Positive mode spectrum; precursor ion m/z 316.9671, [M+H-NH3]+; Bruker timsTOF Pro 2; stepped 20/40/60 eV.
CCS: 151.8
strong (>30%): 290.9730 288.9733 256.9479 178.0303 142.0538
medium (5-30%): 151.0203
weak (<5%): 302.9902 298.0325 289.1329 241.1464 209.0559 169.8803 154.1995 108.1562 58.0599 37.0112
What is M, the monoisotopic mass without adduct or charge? 332.9880
Composition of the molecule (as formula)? C11H13BrClN3O2
What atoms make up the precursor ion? C11H11BrClN2O2+
What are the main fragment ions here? 288.9733 C10H11BrClN2O+, 256.9479 C9H7BrClN2+, 178.0303 C9H7ClN2+
What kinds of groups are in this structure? amide; methoxy; pyridine; pyrrolidine; aryl chloride; aryl bromide
Structural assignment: COC1CC(C(N)=O)N(c2ncc(Br)cc2Cl)C1
Record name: (2S,4S)-1-(5-bromo-3-chloropyridin-2-yl)-4-methoxypyrrolidine-2-carboxamide
